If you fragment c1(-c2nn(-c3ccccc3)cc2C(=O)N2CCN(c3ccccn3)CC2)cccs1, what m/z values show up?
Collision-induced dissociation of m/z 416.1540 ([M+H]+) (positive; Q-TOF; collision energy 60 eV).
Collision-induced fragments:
77.039,42
104.050,71
116.050,11
122.006,24
150.002,31
192.068,7
197.043,48
225.048,10
253.044,100
255.042,7
Collision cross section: 198.8
